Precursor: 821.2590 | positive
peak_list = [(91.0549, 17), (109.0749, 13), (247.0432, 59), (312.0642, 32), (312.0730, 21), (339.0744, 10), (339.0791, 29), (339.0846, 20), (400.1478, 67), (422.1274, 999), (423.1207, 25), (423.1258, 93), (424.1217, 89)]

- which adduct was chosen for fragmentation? [2M+Na]+
- Best-fit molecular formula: C19H21N5O3S
- What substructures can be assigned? sulfonamide; benzene ring
- Which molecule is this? 4-(benzyloxy)-N-[1-(1-cyclopropyl-1H-1,2,3,4-tetrazol-5-yl)ethyl]benzene-1-sulfonamide
- Translate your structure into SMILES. CC(NS(=O)(=O)c1ccc(OCc2ccccc2)cc1)c1nnnn1C1CC1
- Which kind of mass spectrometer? Bruker timsTOF Pro 2
- Collision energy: stepped 20/40/60 eV
